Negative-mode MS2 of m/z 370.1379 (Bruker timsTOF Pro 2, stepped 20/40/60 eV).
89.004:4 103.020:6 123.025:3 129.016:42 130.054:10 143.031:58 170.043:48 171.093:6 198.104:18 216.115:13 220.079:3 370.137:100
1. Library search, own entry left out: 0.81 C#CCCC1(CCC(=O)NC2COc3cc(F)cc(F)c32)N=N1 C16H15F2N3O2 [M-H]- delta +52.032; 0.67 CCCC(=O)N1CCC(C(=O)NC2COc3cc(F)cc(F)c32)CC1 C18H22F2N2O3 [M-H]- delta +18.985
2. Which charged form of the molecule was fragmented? [M-H]-
3. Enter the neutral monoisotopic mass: 371.1445
4. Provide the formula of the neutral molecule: C20H19F2N3O2
5. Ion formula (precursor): C20H18F2N3O2-
6. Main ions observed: 216.115 C12H14N3O-; 198.104 C12H12N3-; 171.093 C11H11N2-; 170.043 C8H6F2NO-; 143.031 C7H5F2O-; 130.054 C8H6N2-; 129.016 C6H3F2O-; 89.004 C6HO-
7. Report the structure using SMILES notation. CC(C)(Cc1nc2ccccc2[nH]1)C(=O)NC1COc2cc(F)cc(F)c21
